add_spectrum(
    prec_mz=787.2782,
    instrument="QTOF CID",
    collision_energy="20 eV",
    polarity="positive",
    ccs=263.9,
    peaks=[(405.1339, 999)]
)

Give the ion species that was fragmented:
[2M+Na]+
Formula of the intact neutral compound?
C20H19FN4O3
